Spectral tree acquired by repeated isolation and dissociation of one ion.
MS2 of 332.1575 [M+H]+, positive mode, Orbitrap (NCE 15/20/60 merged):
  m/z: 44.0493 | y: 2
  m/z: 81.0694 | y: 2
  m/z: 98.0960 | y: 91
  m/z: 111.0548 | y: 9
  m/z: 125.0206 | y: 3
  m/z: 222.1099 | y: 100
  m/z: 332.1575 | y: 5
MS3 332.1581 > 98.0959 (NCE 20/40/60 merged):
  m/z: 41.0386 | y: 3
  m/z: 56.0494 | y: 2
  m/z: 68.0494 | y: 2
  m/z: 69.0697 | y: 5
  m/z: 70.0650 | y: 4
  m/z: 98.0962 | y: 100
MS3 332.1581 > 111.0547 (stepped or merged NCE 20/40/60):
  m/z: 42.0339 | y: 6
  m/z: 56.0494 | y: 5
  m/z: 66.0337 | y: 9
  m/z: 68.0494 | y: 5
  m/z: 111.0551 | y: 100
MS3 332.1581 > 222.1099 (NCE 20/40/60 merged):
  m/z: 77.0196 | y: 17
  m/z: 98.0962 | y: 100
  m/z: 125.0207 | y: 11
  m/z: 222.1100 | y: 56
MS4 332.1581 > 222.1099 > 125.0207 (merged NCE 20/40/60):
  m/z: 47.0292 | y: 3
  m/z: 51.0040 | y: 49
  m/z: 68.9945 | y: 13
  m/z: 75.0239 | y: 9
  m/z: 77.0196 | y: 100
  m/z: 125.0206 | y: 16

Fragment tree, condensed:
C15H21F3N3O2+ -(C9H9F3N2O2)-> C6H12N+
C15H21F3N3O2+ -(C10H14F3NO)-> C5H7N2O+
C15H21F3N3O2+ -(C5H6N2O)-> C10H15F3NO+ -(C6H11N)-> C4H4F3O+
- What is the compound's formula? C15H20F3N3O2
- What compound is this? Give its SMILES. Cc1ccc(OCC2CCN(C(=O)CCC(F)(F)F)CC2)nn1
